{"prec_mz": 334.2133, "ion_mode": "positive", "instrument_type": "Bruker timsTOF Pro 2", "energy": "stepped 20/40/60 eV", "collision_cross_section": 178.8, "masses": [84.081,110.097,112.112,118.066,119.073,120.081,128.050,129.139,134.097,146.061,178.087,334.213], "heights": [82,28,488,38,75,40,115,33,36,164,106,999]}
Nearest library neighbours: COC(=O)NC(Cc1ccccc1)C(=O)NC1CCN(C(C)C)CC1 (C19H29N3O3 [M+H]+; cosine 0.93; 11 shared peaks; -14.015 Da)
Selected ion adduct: [M+H]+
Formulas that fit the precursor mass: C18H27N3O3 (+2.3 ppm), C12H28N7O2P (+5.4 ppm), C13H27F4N3O2 (+6.3 ppm), C18H30ClF2N (+7.6 ppm), C16H26F3N3O (+9.7 ppm); 18 CHNOPSFCl formulas within 10 ppm
Provide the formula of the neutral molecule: C18H27N3O3
Any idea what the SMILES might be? C(c1ccccc1)C(NC(=O)OC)C(=O)NC1CCN(CC)CC1
What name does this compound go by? methyl N-{1-[(1-ethylpiperidin-4-yl)carbamoyl]-2-phenylethyl}carbamate
